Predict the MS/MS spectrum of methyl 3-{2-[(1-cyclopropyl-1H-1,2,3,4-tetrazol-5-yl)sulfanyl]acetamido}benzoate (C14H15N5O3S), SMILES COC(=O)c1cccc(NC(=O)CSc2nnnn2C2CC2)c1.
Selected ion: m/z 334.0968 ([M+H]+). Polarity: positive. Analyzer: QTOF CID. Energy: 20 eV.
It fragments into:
{"peaks": [[164.0174, 0.11, "C8H6NOS+"], [165.0248, 0.10, "C6H5N4S+"], [180.0485, 0.07, "C9H10NOS+"], [182.0278, 0.48, "C8H8NO2S+"], [192.0123, 0.36, "C9H6NO2S+"], [196.0435, 0.09, "C9H10NO2S+"], [219.0230, 0.17], [224.0385, 0.11, "C10H10NO3S+"], [291.0799, 0.08], [302.0706, 1.00, "C13H12N5O2S+"], [320.0817, 0.08, "C13H14N5O3S+"], [334.0973, 0.13, "C14H16N5O3S+"]]}
